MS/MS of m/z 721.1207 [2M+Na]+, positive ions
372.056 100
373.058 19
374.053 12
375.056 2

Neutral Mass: 349.0654
Formula: C13H19NO6S2
Precursor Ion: C26H38N2NaO12S4+
Rdbe: 5
Instrument: Bruker timsTOF Pro 2
Collision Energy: 20 eV
Ccs: 245.6
